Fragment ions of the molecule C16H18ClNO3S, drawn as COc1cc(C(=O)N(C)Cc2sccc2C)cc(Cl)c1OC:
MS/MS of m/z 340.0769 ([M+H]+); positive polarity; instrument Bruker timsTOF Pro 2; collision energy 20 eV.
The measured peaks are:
- intense: 111.027 / 199.016
- moderate: 185.037
CCS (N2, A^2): 177.1
